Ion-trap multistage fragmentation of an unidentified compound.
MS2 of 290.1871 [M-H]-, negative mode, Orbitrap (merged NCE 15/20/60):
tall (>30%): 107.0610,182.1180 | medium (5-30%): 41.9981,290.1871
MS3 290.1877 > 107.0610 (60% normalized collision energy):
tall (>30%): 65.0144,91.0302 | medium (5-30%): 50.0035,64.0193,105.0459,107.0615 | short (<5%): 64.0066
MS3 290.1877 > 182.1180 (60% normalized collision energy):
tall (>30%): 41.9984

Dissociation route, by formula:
C16H24N3O2- -(C10H17NO2)-> C6H7N2-
C16H24N3O2- -(C6H8N2)-> C10H16NO2-
Q: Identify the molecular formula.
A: C16H25N3O2
Q: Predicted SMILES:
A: Cc1cnccc1NC(=O)NC(C)(CO)C1CCCCC1
